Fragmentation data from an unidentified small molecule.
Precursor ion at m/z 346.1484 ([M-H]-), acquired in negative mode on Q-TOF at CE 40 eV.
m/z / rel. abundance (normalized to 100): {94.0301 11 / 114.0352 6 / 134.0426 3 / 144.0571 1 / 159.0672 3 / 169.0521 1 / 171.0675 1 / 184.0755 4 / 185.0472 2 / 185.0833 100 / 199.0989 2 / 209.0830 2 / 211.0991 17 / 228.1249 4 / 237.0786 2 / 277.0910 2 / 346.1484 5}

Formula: C17H19F2N5O
Groups: amide; aniline nitrogen; pyridine; piperazine; pyrazole
Smiles: N1(c2cc(-c3cccnc3)n[nH]2)CCN(C(=O)C2CC2C(F)F)CC1
